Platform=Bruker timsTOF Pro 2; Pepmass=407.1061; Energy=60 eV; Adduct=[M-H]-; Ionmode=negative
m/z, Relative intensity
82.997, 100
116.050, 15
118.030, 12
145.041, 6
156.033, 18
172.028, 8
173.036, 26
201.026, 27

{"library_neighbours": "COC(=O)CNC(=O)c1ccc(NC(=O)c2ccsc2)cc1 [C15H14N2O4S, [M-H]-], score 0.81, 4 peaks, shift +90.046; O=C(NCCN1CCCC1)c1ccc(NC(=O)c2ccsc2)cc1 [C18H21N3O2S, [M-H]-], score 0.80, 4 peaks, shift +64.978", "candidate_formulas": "C13H24Cl2F2N4O4 (-2.2 ppm), C22H20N2O4S (-2.5 ppm), C12H29N2O7PS2 (-4.9 ppm), C26H17FN2S (+9.1 ppm), C19H25N2O2PS2 (+9.5 ppm); 212 CHNOPSFCl formulas within 10 ppm", "formula": "C22H20N2O4S", "fragments": "201.026 C11H7NOS-; 145.041 C8H5N2O-; 118.030 C7H4NO-; 116.050 C8H6N-; 82.997 C4H3S-", "smiles": "COC(=O)C(Cc1ccccc1)NC(=O)c1cccc(NC(=O)c2cccs2)c1", "name": "methyl (2S)-3-phenyl-2-{[3-(thiophene-2-amido)phenyl]formamido}propanoate"}
